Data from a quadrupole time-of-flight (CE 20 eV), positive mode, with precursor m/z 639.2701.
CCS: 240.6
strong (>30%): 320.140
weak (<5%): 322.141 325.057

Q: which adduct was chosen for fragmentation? [2M+H]+. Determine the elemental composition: C19H17N3O2.
